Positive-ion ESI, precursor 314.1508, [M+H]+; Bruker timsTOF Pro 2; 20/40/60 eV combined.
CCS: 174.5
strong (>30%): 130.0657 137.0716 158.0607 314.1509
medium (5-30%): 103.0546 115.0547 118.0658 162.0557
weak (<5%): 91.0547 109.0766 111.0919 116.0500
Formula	C17H19N3O3
Smiles	Cc1nn(C)c(C)c1C(=O)N1CC(CC(=O)O)c2ccccc21
